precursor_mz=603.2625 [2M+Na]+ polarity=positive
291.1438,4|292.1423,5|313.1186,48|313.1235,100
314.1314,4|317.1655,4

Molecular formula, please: C12H17F3N4O
Which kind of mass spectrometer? Bruker timsTOF Pro 2
CE: 20 eV
CCS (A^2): 239.9
